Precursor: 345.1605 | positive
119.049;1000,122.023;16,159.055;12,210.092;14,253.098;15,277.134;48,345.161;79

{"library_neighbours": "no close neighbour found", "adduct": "[M+H]+", "formula": "C22H20N2O2", "fragments": "277.134 C18H17N2O+, 119.049 C8H7O+", "smiles": "Cc1ccc(C2=NN(C(=O)c3ccccc3C)C(c3ccco3)C2)cc1", "instrument": "Orbitrap ID-X", "collision_energy": "NCE 20%"}
